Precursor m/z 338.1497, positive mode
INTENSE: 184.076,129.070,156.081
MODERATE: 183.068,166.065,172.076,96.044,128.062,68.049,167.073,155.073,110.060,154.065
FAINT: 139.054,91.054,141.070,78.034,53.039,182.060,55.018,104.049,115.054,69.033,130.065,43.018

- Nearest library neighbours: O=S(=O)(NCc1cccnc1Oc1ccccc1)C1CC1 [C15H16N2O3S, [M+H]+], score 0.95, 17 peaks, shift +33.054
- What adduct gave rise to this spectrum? [M+H]+
- Which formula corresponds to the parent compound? C19H19N3O3
- Which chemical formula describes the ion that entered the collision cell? C19H20N3O3+
- Fragment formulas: 184.076 C12H10NO+; 183.068 C12H9NO+; 156.081 C11H10N+
- Can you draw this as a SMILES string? C(NC(=O)Cc1c(C)noc1C)c1cccnc1Oc1ccccc1
- Proposed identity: 2-(3,5-DIMETHYL-1,2-OXAZOL-4-YL)-N-[(2-PHENOXYPYRIDIN-3-YL)METHYL]ACETAMIDE
- MS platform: Orbitrap ID-X
- CE: NCE 60
